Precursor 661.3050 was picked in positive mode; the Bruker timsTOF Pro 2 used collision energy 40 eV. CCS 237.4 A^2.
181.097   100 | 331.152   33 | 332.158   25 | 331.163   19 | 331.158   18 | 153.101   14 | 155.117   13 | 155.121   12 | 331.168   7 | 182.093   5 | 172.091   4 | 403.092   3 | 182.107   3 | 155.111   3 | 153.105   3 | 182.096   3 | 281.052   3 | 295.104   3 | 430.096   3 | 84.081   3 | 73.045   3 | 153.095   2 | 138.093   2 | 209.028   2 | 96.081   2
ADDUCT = [2M+H]+
NEUTRAL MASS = 330.1492
FORMULA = C17H19FN4O2
GROUPS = lactam; nitrile; urea; benzene ring; piperidine; aryl fluoride
SMILES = CN1CC2C(CCCN2C(=O)NCc2ccc(C#N)c(F)c2)C1=O
NAME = (4aR,7aS)-N-[(4-cyano-3-fluorophenyl)methyl]-6-methyl-5-oxo-octahydro-1H-pyrrolo[3,4-b]pyridine-1-carboxamide
